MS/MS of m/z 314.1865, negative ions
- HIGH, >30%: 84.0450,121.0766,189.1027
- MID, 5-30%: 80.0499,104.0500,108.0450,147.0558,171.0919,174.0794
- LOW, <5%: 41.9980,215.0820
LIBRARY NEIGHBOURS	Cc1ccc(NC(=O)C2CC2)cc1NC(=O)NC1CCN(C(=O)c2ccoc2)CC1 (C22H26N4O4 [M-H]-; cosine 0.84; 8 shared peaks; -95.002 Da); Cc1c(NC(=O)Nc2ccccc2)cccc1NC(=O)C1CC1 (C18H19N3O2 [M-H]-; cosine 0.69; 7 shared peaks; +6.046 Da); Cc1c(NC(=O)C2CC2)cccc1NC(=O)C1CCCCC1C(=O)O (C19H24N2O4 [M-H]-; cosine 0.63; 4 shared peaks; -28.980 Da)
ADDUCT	[M-H]-
CANDIDATE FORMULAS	C11H22FN9O (+2.0 ppm), C18H25N3O2 (-2.9 ppm), C16H24F3N3 (+4.9 ppm); 9 CHNOPSFCl formulas within 5 ppm
FORMULA	C18H25N3O2
FRAGMENTS	189.1027 C11H13N2O-, 121.0766 C7H9N2-, 84.0450 C4H6NO-
GROUPS	amide; urea; benzene ring
SMILES	Cc1ccc(NC(=O)NC2CCCCC2)cc1NC(=O)C1CC1
INSTRUMENT	Orbitrap ID-X
COLLISION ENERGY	NCE 60
